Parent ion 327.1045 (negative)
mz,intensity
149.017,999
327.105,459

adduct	[M-H]-
formula	C15H16N6OS
fragments	149.017 C7H5N2S-
smiles	n1nc2n(c1CNC(=O)Nc1nc3ccccc3s1)CCCC2
name	1-(1,3-benzothiazol-2-yl)-3-({5H,6H,7H,8H-[1,2,4]triazolo[4,3-a]pyridin-3-yl}methyl)urea
instrument	Bruker timsTOF Pro 2
collision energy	20 eV
ccs	179.5
